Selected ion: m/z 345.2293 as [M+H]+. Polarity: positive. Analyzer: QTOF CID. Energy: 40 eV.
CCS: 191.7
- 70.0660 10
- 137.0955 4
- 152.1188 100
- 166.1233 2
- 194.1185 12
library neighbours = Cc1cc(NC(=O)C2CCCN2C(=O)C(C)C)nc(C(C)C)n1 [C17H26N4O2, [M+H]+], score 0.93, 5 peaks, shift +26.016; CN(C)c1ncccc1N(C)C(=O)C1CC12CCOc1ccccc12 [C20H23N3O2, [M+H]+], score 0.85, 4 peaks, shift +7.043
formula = C19H28N4O2
fragments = 194.1185 C11H16NO2+, 152.1188 C8H14N3+, 137.0955 C9H13O+, 70.0660 C4H8N+
diagnostic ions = 70.0660 = pyrrolinium (proline/pyrrolidine immonium)
smiles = Cc1cc(NC(=O)C2CCCN2C(=O)C2CCCC2)nc(C(C)C)n1
